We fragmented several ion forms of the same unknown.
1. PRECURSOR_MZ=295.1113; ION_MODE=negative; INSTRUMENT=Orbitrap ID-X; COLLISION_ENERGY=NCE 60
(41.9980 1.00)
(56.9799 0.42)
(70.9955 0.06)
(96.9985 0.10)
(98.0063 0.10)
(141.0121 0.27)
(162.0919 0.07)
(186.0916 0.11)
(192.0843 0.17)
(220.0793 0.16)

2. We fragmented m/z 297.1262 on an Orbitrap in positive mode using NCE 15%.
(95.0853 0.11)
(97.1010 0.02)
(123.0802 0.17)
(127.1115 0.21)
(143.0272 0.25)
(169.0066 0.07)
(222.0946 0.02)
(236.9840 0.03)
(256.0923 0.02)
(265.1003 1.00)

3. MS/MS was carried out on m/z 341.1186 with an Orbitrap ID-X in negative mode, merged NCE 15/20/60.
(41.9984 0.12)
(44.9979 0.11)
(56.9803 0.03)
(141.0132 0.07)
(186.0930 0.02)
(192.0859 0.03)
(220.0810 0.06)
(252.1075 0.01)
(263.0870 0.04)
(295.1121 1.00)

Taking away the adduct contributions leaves 296.1186 from 295.1113 as [M-H]-, 296.1189 from 297.1262 as [M+H]+, 296.1204 from 341.1186 as [M+HCOO]-.
Question: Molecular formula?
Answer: C14H20N2O3S
Question: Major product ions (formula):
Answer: from the [M+H]+ precursor, 265.1003 C13H17N2O2S+, 143.0272 C5H7N2OS+, 127.1115 C8H15O+, 123.0802 C8H11O+, 95.0853 C7H11+
Question: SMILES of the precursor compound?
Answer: COC1(C(=O)Nc2csc(C(N)=O)c2)CCCCCC1
